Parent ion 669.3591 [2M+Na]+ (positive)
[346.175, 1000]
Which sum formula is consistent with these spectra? C16H25N3O4
Which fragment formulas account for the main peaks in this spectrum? 346.175 C16H25N3NaO4+
Instrument: Bruker timsTOF Pro 2
Which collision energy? 40 eV
CCS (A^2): 264.9
